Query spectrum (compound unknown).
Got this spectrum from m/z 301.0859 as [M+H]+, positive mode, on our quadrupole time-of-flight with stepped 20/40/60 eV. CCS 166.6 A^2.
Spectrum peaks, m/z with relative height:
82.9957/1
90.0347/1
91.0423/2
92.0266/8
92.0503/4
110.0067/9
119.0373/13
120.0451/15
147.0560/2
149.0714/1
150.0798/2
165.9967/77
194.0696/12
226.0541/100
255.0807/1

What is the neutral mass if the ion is [M+H]+? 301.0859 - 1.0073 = 300.0786 Da.
Formula: C12H16N2O5S, +2.1 ppm, RDBE 6 (one of 57 candidates at 10 ppm).
So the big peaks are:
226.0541 C10H12NO3S+, loss of glycine (C2H5NO2)
194.0696 C9H10N2O3+, loss of C3H7O2S
165.9967 C7H4NO2S+, loss of C5H13NO3
120.0451 C7H6NO+, loss of C5H11NO4S
119.0373 C7H5NO+, loss of C5H12NO4S
110.0067 C5H4NS+, loss of C7H13NO5
92.0503 C6H6N+, loss of C6H11NO5S
Which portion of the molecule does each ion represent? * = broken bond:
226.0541 *C(=O)c1ccccc1NS(=O)(=O)CCC
194.0696 *Nc1ccccc1C(=O)NCC(=O)O
165.9967 *CS(=O)(=O)Nc1ccccc1*
92.0503 *Nc1ccccc1*
Compound: C(C)CS(=O)(=O)Nc1ccccc1C(=O)NCC(=O)O; Formula: C12H16N2O5S
